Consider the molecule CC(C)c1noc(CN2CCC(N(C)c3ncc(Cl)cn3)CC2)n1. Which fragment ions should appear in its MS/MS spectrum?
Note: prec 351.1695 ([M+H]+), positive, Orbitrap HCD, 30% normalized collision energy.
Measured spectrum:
44.0493 (4), 96.0804 (83), 97.0758 (4), 144.0441 (16), 166.0975 (4), 186.0544 (4), 196.0636 (100), 208.1444 (10), 212.0817 (3), 239.1061 (26)
